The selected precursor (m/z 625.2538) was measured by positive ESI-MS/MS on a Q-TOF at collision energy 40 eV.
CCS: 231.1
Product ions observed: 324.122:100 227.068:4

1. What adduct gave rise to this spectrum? [2M+Na]+
2. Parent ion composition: C34H38N2NaO8+
3. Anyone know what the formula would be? C17H19NO4
4. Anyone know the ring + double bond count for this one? 9
5. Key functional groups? carboxylic acid, amide, benzene ring, pyrrolidine, furan
6. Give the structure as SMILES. C(C(=O)N1CCCC1C(=O)O)c1c(CC)oc2ccccc12
